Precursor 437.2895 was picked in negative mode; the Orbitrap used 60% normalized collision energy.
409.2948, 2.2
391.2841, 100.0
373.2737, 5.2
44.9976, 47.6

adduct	[M+HCOO]-
neutral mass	392.2927
formula	C24H40O4
fragments	391.2841 C24H39O4-; 373.2737 C24H37O3-; 44.9976 CHO2-
rdbe	5
smiles	C12CCC(C(C)CCC(=O)O)C1(C)CCC1C2C(O)CC2CC(O)CCC21C
reported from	Homo sapiens
